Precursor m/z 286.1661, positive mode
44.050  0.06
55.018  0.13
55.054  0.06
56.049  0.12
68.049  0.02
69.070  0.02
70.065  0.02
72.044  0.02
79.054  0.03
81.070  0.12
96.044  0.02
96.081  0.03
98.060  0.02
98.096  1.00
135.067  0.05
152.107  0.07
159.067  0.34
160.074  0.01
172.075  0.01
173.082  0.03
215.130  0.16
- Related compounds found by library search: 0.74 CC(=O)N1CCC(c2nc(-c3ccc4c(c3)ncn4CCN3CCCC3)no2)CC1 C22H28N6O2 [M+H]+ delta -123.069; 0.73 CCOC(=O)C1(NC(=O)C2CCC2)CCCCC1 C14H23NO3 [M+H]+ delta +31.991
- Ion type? [M+H]+
- Give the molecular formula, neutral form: C15H19N5O
- Formula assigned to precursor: C15H20N5O+
- Annotate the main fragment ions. 215.130 C12H15N4+; 159.067 C8H7N4+; 152.107 C9H14NO+; 98.096 C6H12N+; 81.070 C6H9+; 56.049 C3H6N+; 55.054 C4H7+; 55.018 C3H3O+
- Please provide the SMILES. C=CC(=O)N1CC(Nc2ncnc3[nH]ccc23)CCC1C
- MS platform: Orbitrap ID-X
- Energy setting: NCE 60%
